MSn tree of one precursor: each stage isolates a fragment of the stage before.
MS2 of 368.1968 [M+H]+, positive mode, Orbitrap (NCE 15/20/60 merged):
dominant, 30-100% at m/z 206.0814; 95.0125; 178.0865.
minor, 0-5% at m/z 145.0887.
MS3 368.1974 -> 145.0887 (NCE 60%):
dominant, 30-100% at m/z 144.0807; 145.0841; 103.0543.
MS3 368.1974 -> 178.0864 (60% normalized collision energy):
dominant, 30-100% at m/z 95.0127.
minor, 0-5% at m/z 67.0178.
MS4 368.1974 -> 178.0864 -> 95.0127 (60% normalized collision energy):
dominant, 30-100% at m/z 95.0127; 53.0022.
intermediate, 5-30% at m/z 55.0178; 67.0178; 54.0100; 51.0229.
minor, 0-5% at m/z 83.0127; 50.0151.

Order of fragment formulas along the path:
C21H26N3O3+ -(C11H15N2O3)-> C10H11N+
C21H26N3O3+ -(C11H14N2O)-> C10H12NO2+ -(C5H9N)-> C5H3O2+
Which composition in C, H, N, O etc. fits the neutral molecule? C21H25N3O3. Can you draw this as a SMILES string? CN1CCN(C(=O)C2CCCCN2C(=O)c2ccco2)Cc2ccccc21.
